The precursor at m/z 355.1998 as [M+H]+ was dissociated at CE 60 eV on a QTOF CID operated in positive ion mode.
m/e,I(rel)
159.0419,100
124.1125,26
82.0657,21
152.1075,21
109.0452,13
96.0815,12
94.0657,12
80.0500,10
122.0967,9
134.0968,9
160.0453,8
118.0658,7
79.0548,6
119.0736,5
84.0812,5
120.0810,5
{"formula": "C19H25F3N2O", "smiles": "CC(CNC(=O)C1CCN(C2CC2)CC1)c1ccc(C(F)(F)F)cc1"}
